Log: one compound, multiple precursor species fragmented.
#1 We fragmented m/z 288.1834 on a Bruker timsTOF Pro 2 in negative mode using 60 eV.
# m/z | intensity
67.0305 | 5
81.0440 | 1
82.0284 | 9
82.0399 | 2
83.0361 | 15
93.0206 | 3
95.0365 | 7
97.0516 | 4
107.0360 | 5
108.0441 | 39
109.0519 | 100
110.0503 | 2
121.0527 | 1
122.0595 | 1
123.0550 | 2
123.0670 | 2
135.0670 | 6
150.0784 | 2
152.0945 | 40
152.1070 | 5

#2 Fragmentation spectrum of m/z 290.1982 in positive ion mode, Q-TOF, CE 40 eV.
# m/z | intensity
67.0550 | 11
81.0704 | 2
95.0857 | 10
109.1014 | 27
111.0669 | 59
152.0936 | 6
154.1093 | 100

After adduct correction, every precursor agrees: 289.1907 from 288.1834 as [M-H]-, 289.1909 from 290.1982 as [M+H]+.
{"formula": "C15H23N5O", "fragments": "from the [M+H]+ precursor, 154.1093 C6H12N5+, 111.0669 C4H7N4+, 109.1014 C8H13+, 95.0857 C7H11+, 67.0550 C5H7+", "smiles": "C1C2CCC1C(CC(=O)N1CCN(c3nc[nH]n3)CC1)C2", "name": "2-{bicyclo[2.2.1]heptan-2-yl}-1-[4-(1H-1,2,4-triazol-3-yl)piperazin-1-yl]ethan-1-one"}
